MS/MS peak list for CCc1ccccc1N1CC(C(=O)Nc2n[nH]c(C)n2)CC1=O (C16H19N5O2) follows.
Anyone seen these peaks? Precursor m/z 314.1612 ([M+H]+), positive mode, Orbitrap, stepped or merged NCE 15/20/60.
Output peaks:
big peaks [> 30 %]: 119.073 [C8H9N+]	134.096 [C9H12N+]	181.072 [C7H9N4O2+]
mid-size peaks [5–30 %]: 99.066 [C3H7N4+]	118.065 [C8H8N+]	135.067 [C6H7N4+]	153.077 [C6H9N4O+]	216.102 [C13H14NO2+]	314.161 [C16H20N5O2+]
small peaks [≤ 5 %]: 111.066 [C4H7N4+]	125.046 [C4H5N4O+]
